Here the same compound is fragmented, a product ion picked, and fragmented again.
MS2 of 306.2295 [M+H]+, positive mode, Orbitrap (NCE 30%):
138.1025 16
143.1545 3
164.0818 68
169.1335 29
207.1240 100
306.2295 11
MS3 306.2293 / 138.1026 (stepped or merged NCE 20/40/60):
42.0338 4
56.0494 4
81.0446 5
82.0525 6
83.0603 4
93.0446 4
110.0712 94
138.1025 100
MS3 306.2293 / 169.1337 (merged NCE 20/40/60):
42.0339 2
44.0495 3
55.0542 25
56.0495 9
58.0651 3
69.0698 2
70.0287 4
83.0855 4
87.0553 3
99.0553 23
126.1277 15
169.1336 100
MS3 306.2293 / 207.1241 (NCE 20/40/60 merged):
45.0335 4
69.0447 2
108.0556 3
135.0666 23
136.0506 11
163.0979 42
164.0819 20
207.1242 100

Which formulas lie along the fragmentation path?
C16H28N5O+, minus C9H16N2O gives C7H12N3+
C16H28N5O+, minus C7H11N3 gives C9H17N2O+
C16H28N5O+, minus C6H13N gives C10H15N4O+
FORMULA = C16H27N5O
SMILES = C1CCC(C)CN1CCNC(=O)c1c(C)nn2c1NCCC2
